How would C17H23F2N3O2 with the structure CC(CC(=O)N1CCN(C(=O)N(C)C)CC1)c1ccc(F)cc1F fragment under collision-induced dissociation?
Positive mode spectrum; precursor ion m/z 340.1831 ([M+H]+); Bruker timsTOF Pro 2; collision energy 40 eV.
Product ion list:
M/Z: 71.061 72.045 85.076 101.039 113.071 121.045 127.036 141.052 158.129
RA: 2 16 4 4 74 8 5 100 13
